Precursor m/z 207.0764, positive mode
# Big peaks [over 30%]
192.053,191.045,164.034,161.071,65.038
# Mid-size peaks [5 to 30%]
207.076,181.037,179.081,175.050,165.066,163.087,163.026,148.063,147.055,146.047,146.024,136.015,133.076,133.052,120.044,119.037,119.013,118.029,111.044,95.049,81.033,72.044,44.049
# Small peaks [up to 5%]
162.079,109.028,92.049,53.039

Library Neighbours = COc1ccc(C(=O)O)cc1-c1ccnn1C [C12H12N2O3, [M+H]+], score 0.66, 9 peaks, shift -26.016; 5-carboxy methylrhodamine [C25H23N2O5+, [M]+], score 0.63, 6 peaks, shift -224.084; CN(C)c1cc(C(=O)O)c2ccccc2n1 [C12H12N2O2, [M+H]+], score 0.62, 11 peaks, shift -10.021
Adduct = [M+H]+
Candidate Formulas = C10H10N2O3 (-0.1 ppm), C8H12F2N2S (+1.0 ppm), C5H11ClN6O (+4.1 ppm)
Formula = C10H10N2O3
Fragments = 192.053 C9H8N2O3+, 191.045 C9H7N2O3+, 164.034 C8H6NO3+, 161.071 C9H9N2O+, 148.063 C8H8N2O+
Smiles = CN(C)c1nc2cc(C(=O)O)ccc2o1
Instrument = Orbitrap ID-X
Collision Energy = 60% (normalized)
